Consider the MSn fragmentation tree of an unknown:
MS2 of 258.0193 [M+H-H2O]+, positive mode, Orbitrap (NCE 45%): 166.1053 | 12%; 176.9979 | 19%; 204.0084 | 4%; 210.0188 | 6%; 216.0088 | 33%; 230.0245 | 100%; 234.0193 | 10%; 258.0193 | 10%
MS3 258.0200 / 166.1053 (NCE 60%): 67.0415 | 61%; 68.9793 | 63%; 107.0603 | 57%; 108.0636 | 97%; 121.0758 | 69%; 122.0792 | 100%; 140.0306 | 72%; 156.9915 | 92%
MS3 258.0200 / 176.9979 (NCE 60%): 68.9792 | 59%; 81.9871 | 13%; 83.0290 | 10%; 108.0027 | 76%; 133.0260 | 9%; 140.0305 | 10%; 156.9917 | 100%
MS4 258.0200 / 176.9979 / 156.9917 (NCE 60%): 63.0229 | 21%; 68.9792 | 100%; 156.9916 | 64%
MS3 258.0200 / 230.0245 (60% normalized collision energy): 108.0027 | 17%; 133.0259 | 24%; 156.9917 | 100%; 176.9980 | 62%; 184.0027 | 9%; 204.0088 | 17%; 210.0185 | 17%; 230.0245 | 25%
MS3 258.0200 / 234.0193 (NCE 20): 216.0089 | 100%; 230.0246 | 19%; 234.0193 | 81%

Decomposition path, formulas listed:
C11H7F3NOS+, minus CO gives C10H7F3NS+
C11H7F3NOS+, minus C2 gives C9H7F3NOS+
1. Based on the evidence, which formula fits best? C11H8F3NO2S
2. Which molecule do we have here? 3-[5-(trifluoromethyl)-1,3-benzothiazol-2-yl]propanoic acid
3. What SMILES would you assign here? O=C(O)CCc1nc2cc(C(F)(F)F)ccc2s1
